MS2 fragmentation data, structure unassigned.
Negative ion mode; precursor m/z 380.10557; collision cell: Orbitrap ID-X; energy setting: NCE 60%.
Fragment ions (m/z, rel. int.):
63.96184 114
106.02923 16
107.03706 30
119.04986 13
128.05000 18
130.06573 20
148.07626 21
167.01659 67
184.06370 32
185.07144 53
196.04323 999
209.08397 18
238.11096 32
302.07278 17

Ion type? [M-H]-
Determine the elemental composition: C20H19N3O3S
Any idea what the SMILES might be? O=S(=O)(Nc1ccc(Oc2cccnc2)cc1)c1ccc2c(c1)CNCC2
